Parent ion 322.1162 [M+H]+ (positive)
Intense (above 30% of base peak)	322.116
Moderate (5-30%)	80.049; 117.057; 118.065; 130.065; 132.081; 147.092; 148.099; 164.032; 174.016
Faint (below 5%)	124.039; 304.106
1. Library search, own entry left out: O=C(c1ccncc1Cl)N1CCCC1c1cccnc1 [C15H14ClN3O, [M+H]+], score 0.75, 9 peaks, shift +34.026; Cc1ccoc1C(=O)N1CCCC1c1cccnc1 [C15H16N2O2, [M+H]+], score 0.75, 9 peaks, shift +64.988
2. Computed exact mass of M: 321.1089
3. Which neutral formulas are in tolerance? C16H14F3N3O (+0.1 ppm), C8H18F3N5O3S (+2.1 ppm), C12H23Cl2F2NO2 (+4.8 ppm), C13H15N5O5 (+5.0 ppm); 28 CHNOPSFCl formulas within 5 ppm
4. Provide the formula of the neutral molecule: C16H14F3N3O
5. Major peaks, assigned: 174.016 C7H3F3NO+; 147.092 C9H11N2+; 132.081 C9H10N+
6. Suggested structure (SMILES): C(=O)(c1ccc(C(F)(F)F)nc1)N1CCCC1c1cccnc1
7. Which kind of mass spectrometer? Orbitrap ID-X
8. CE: stepped or merged NCE 20/45/60
